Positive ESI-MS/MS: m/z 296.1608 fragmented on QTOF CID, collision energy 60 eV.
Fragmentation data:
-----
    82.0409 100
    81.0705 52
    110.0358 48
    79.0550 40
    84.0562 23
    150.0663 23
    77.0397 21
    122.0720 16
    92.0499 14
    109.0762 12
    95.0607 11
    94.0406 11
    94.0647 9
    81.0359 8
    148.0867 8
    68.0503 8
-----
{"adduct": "[M+H]+", "precursor_ion": "C14H22N3O4+", "formula": "C14H21N3O4", "smiles": "CC1CC(C(=O)Nc2cnn(C(C)(C)C(=O)O)c2)CCO1"}
